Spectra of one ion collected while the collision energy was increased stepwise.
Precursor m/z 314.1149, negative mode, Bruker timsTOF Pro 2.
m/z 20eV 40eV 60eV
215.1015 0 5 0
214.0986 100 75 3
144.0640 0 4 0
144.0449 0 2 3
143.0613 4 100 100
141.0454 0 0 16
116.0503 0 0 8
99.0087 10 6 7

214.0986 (C12H12N3O-) is most intense at low collision energy but is overtaken by 143.0613 (C9H7N2-) at high collision energy.
{"adduct": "[M-H]-", "formula": "C16H17N3O4", "name": "3-{[4-(ethylcarbamoyl)quinolin-2-yl]carbamoyl}propanoic acid", "smiles": "CCNC(=O)c1cc(NC(=O)CCC(=O)O)nc2ccccc12"}
